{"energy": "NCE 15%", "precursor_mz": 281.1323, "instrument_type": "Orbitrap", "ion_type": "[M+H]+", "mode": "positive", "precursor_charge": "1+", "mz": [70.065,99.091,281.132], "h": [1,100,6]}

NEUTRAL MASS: 280.1248
CANDIDATE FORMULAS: C14H17F5 (-0.1 ppm), C7H20N8S2 (-0.8 ppm), C12H14F2N6 (+0.8 ppm), C13H22ClFO3 (+3.1 ppm), C12H22FO4P (+3.7 ppm); 14 CHNOPSFCl formulas within 5 ppm
FORMULA: C12H14F2N6
FRAGMENTS: 99.091 C5H11N2+
SMILES: Fc1ccc(-n2nnnc2CN2CCNCC2)cc1F
